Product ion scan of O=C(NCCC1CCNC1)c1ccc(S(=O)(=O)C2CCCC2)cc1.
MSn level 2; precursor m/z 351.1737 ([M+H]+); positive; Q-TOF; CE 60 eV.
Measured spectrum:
m/z	rel_int	annotation
93.0338	137	C6H5O+
98.0969	132	C6H12N+
104.0260	155	C7H4O+
121.0288	1000
168.9965	201	C7H5O3S+
237.0584	20	C12H13O3S+
Collision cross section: 196.7
